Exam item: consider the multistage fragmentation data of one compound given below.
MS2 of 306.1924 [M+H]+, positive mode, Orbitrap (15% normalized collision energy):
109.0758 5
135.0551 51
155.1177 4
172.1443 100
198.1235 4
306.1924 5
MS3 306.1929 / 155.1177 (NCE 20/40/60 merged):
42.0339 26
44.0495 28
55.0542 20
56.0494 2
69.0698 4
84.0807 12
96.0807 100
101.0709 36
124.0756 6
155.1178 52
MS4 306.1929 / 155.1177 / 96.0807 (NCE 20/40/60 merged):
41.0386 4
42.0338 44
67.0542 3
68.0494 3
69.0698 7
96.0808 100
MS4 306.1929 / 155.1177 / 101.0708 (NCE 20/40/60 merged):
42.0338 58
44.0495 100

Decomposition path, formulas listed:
C15H24N5O2+, minus C7H9N3O gives C8H15N2O+, minus C2H5NO gives C6H10N+
C15H24N5O2+, minus C7H9N3O gives C8H15N2O+, minus C4H6 gives C4H9N2O+
Chemical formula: C15H23N5O2
Structure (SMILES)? CNC(=O)CN1CCC(NC(=O)Nc2ccnc(C)c2)CC1
